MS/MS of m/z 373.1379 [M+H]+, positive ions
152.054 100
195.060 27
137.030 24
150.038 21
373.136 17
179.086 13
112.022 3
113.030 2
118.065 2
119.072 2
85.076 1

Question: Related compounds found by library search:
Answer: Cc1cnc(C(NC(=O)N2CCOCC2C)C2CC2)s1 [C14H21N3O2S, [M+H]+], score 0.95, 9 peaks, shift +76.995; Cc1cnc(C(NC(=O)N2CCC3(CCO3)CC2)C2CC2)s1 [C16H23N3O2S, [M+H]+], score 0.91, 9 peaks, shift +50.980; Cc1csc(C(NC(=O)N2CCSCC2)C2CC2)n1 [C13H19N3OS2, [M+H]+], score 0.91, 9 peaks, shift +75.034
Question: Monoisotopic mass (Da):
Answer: 372.1290
Question: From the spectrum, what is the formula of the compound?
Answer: C15H24N4O3S2
Question: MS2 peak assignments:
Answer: 195.060 C9H11N2OS+, 152.054 C8H10NS+, 150.038 C8H8NS+, 137.030 C7H7NS+, 112.022 C5H6NS+
Question: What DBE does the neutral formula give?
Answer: 6
Question: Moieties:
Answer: sulfonamide; urea; piperazine; thiazole
Question: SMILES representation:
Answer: Cc1csc(C(NC(=O)N2CCN(S(C)(=O)=O)C(C)C2)C2CC2)n1
Question: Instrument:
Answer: Bruker timsTOF Pro 2
Question: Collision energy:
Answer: 20/40/60 eV combined
Question: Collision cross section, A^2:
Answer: 177.7
